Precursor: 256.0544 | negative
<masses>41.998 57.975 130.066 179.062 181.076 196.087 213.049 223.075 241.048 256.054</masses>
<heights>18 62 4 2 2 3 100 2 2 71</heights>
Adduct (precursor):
[M-H]-
What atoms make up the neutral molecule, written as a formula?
C13H11N3OS
Fragment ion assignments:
130.066 C9H8N-
Functional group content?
benzene ring, imidazole
What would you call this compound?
PKG drug G1
Proposed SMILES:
CC1=Nc2ccccc2C1=Cc1[nH]c(=S)[nH]c1O
Instrument:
Orbitrap ID-X
Collision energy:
NCE 30%
